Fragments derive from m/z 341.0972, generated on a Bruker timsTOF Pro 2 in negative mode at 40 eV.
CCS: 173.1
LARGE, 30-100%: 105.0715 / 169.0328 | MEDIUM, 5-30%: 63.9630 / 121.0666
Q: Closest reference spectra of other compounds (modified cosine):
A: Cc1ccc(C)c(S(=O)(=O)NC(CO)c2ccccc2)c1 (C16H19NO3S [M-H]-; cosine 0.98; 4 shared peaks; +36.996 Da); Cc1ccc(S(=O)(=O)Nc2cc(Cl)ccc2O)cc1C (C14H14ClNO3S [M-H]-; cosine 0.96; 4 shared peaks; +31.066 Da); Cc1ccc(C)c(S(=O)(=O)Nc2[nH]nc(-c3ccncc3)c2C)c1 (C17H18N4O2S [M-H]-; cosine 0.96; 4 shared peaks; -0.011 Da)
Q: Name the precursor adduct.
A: [M-H]-
Q: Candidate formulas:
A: C11H18N8OS2 (-0.1 ppm), C16H12F2N6O (+1.2 ppm), C18H18N2O3S (+1.9 ppm), C11H15FN8O2S (+6.4 ppm); 88 CHNOPSFCl formulas within 10 ppm
Q: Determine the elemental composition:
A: C18H18N2O3S
Q: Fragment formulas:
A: 169.0328 C8H9O2S-; 105.0715 C8H9-; 63.9630 O2S-
Q: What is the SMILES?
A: Cc1ccc(S(=O)(=O)Nc2c(C)noc2-c2ccccc2)cc1C
Q: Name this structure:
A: 3,4-dimethyl-N-(3-methyl-5-phenyl-1,2-oxazol-4-yl)benzene-1-sulfonamide
